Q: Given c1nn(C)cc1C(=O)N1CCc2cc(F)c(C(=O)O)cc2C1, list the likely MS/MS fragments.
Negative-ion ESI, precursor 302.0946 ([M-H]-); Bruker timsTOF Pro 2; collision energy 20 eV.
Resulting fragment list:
strong (>30%): 258.104 202.066
medium (5-30%): 107.025 [C5H3N2O-] 231.094 259.098 [C13H13N3O3-] 148.054
weak (<5%): 259.067 229.075 302.095 [C15H13FN3O3-]
Ion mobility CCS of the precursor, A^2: 187.3
